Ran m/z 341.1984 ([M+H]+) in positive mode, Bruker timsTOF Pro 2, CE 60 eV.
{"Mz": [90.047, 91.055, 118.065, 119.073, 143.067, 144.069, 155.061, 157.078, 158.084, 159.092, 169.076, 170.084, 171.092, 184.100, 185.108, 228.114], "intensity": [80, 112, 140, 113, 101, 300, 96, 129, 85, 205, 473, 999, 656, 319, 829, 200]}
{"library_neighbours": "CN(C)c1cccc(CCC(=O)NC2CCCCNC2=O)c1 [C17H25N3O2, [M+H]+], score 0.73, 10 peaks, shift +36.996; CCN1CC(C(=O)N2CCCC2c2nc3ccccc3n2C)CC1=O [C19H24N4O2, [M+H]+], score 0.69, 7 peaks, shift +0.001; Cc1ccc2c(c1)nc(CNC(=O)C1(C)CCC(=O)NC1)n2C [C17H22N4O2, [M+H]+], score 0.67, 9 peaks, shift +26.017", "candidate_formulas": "C9H25FN10OS (-1.9 ppm), C19H24N4O2 (+3.5 ppm), C15H29FO7 (+4.1 ppm), C15H30ClFN2O3 (-5.2 ppm), C12H21FN10O (+8.1 ppm); 36 CHNOPSFCl formulas within 10 ppm", "formula": "C19H24N4O2", "diagnostic_ions": "91.055 = benzyl/tropylium", "smiles": "CN(C)C(=O)C1(C(=O)NCc2ccc3c(c2)nc(C2CC2)n3C)CC1"}
